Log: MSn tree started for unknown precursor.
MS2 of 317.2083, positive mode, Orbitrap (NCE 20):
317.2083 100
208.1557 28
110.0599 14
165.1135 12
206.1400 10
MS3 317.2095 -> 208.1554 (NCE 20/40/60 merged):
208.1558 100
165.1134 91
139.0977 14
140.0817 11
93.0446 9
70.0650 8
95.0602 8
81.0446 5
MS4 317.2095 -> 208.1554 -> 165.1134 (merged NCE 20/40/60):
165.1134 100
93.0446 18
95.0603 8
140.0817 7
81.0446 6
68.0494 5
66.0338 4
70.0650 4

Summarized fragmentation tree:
C16H25N6O+ -(C6H7NO)-> C10H18N5+ -(C2H5N)-> C8H13N4+
Adduct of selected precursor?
[M+H]+
Which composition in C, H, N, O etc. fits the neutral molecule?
C16H24N6O
Structure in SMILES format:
Cc1noc(C)c1CN1CCN(c2nccc(N(C)C)n2)CC1
Compound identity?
2-{4-[(3,5-dimethyl-1,2-oxazol-4-yl)methyl]piperazin-1-yl}-N,N-dimethylpyrimidin-4-amine
